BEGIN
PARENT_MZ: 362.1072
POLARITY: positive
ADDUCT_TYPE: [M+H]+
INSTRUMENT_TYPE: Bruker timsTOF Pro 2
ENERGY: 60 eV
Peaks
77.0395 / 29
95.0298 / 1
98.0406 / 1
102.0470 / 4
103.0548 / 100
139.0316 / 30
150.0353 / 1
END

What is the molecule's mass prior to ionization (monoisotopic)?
361.0993
Possible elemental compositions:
C18H17ClFN3O2 (+1.6 ppm), C18H20ClN3OS (-4.5 ppm), C19H20FNOS2 (+8.0 ppm), C16H19N5OS2 (-8.8 ppm), C17H25Cl2NOS (-9.6 ppm); 96 CHNOPSFCl formulas within 10 ppm
What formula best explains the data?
C18H17ClFN3O2
What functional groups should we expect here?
secondary amine, benzene ring, aryl fluoride, aryl chloride
Putative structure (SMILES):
CC(NCc1nc(COc2ccc(F)cc2)no1)c1ccccc1Cl
